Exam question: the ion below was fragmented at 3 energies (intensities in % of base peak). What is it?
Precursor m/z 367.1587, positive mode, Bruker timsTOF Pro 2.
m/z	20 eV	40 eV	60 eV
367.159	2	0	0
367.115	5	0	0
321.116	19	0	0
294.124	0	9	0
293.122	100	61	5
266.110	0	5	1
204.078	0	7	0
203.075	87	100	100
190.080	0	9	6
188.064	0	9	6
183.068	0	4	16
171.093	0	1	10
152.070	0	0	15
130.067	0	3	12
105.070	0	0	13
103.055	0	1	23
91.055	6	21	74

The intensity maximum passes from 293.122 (C14H15F2N4O+) at low energy to 203.075 (C7H9F2N4O+) at high energy.
1. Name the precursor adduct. [M+H]+
2. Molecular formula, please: C17H20F2N4O3
3. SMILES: CCOC(C(=O)N1CCn2c(nn(CC(F)F)c2=O)C1)c1ccccc1
